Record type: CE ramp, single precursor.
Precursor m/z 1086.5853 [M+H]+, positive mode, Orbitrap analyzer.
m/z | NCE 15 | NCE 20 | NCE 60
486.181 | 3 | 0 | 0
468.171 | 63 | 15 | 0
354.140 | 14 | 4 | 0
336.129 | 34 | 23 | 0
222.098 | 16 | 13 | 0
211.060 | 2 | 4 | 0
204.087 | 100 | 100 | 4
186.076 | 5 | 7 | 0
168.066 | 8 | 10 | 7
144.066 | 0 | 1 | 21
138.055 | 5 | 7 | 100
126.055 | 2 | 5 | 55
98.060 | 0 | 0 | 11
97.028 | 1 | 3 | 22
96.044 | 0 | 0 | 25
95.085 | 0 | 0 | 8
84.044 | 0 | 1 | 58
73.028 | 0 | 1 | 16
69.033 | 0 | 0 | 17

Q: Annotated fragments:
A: 468.171 C18H30NO13+, 204.087 C8H14NO5+, 98.060 C5H8NO+, 97.028 C5H5O2+, 96.044 C5H6NO+, 84.044 C4H6NO+, 73.028 C3H5O2+, 69.033 C4H5O+
Q: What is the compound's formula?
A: C54H87NO21
Q: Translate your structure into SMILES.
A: CC(=O)NC1C(OC2CCC3(C)C(CCC4(C)C3CC=C3C5CC(C)(C)CCC5(C(=O)OC5OC(CO)C(O)C(O)C5O)CCC34C)C2(C)C)OC(COC2OCC(O)C(O)C2OC2OCC(O)C(O)C2O)C(O)C1O
